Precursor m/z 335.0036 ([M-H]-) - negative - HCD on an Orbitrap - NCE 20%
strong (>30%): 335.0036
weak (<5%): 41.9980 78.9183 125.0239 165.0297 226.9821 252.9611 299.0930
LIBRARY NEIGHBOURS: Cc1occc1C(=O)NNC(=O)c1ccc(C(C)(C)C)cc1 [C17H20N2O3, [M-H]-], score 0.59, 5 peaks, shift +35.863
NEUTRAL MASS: 336.0110
FORMULA: C14H13BrN2O3
DIAGNOSTIC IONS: 78.9183 = bromide
SMILES: c1(Br)cc(C(=O)NNC(=O)c2ccoc2C)ccc1C
